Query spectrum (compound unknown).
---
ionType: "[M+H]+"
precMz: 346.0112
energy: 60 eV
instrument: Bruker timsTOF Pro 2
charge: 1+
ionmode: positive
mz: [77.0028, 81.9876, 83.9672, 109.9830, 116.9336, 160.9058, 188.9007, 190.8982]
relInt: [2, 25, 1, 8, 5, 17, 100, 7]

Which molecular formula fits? C13H16BrNO3S
Substructure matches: carboxylic acid, amide, piperidine, thiophene, aryl bromide
Propose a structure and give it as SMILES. O=C(O)CCC1CCCCN1C(=O)c1sccc1Br
